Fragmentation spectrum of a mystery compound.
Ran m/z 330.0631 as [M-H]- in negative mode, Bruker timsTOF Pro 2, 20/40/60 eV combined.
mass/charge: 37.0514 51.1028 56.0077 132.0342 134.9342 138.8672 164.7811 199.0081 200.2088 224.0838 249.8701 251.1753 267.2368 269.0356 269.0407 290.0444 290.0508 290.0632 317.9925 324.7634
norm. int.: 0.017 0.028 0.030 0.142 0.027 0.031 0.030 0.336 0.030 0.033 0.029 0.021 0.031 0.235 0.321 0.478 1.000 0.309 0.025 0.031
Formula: C14H13ClF3N3O. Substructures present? amide; benzene ring; pyrazole; trifluoromethyl; aryl chloride. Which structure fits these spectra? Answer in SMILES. Cn1cc(CC(=O)NC(c2ccc(Cl)cc2)C(F)(F)F)cn1. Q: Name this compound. N-[1-(4-chlorophenyl)-2,2,2-trifluoroethyl]-2-(1-methyl-1H-pyrazol-4-yl)acetamide.
